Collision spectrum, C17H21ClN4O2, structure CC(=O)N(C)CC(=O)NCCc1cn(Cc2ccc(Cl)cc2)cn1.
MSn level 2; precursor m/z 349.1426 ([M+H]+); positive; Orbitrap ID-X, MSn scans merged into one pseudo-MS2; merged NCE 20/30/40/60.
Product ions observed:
tall, above 30% of base peak: m/z 114.055 / 125.015 / 236.095
medium, 5-30%: m/z 43.018 / 44.049 / 63.023 / 86.060 / 89.038 / 90.046 / 99.000 / 219.068 / 349.142
short, below 5%: m/z 72.984 / 246.079 / 307.132 / 331.132
